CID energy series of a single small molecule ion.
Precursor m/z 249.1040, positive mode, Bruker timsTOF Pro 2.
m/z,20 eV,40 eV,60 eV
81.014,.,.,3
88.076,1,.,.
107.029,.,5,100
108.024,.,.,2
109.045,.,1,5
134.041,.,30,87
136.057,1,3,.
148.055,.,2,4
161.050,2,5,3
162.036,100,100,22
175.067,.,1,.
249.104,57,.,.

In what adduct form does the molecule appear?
[M+H]+
Predicted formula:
C13H13FN2O2
SMILES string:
O=C(NC1CCOC1)c1c[nH]c2cc(F)ccc12
